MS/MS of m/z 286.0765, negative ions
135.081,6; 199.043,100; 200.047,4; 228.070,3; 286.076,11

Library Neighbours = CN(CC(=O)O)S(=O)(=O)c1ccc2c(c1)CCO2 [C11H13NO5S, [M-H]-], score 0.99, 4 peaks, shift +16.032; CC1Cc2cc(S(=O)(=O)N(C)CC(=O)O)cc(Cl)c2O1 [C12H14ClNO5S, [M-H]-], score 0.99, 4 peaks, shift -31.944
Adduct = [M-H]-
Candidate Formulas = C8H16F2N3O4P (-3.0 ppm), C12H17NO5S (+3.6 ppm), C9H16ClF2N3O3 (-3.7 ppm), C8H17NO10 (-5.1 ppm); 34 CHNOPSFCl formulas within 10 ppm
Formula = C12H17NO5S
Precursor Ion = C12H16NO5S-
Fragments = 228.070 C10H14NO3S-; 199.043 C9H11O3S-; 135.081 C9H11O-
Smiles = CCOc1ccc(S(=O)(=O)N(C)CC(=O)O)c(C)c1
Instrument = Bruker timsTOF Pro 2
Collision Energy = 20 eV
Ccs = 169.0
